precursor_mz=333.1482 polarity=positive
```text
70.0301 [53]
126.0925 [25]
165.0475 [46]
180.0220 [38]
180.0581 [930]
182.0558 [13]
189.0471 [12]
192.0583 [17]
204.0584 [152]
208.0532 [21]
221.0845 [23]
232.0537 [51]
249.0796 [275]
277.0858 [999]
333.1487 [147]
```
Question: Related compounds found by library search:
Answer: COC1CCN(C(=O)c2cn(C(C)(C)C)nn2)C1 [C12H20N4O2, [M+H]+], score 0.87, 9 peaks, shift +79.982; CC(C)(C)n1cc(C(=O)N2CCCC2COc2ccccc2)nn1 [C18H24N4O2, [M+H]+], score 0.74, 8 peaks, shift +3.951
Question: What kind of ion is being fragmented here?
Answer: [M+H]+
Question: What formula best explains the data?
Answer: C17H21ClN4O
Question: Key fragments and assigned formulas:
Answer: 277.0858 C13H14ClN4O+, 180.0581 C10H11ClN+, 180.0220 C9H7ClNO+, 165.0475 C10H10Cl+, 70.0301 C3H4NO+
Question: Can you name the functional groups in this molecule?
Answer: amide; benzene ring; pyrrolidine; aryl chloride
Question: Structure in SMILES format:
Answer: CC(C)(C)n1cc(C(=O)N2CCC(c3ccc(Cl)cc3)C2)nn1
Question: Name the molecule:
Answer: 1-tert-butyl-4-[3-(4-chlorophenyl)pyrrolidine-1-carbonyl]-1H-1,2,3-triazole
Question: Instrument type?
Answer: Bruker timsTOF Pro 2
Question: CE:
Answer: 20 eV
Question: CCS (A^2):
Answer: 185.7
